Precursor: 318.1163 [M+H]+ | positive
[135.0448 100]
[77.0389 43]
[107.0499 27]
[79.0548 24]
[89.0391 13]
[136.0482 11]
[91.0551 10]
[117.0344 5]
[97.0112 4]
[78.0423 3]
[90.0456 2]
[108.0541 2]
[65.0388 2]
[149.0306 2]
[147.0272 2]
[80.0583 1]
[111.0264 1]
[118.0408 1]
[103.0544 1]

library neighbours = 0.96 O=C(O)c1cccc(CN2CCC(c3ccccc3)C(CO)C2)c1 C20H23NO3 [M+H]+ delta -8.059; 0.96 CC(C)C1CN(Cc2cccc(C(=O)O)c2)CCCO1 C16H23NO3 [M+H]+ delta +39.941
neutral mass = 317.1086
candidate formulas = C17H19NO3S (+1.4 ppm), C10H16FN7O2S (+6.3 ppm), C13H19NO8 (-6.4 ppm), C8H18F2N5O4P (+8.1 ppm), C13H21ClN3O2P (+9.6 ppm); 49 CHNOPSFCl formulas within 10 ppm
formula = C17H19NO3S
smiles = O=C(O)c1cccc(CN2CC(CO)C(c3ccsc3)C2)c1
instrument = Bruker timsTOF Pro 2
collision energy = 60 eV
ccs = 176.9
